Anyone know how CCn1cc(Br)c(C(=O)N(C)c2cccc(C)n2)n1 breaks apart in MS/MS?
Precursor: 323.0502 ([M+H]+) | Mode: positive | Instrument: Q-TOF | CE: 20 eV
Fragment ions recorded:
strong (>30%): 200.9664 [C6H6BrN2O+] 323.0509 [C13H16BrN4O+]
medium (5-30%): 213.9980 [C7H9BrN3+]
